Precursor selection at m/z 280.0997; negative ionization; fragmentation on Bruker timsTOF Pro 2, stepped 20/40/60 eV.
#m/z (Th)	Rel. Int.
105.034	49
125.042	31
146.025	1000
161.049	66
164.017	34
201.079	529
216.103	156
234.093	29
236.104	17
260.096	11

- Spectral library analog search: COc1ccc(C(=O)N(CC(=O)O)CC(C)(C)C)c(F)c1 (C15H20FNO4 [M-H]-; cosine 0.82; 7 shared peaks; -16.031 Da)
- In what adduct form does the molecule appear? [M-H]-
- Which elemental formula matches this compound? C14H16FNO4
- Give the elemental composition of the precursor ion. C14H15FNO4-
- Main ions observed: 216.103 C13H14NO2-; 201.079 C12H11NO2-; 164.017 C8H3FNO2-; 146.025 C8H4NO2-; 105.034 C7H5O-
- double_bond_equivalents: 7
- Title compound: 2-[N-(cyclopropylmethyl)-1-(2-fluoro-4-methoxyphenyl)formamido]acetic acid
- Structure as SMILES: COc1ccc(C(=O)N(CC(=O)O)CC2CC2)c(F)c1
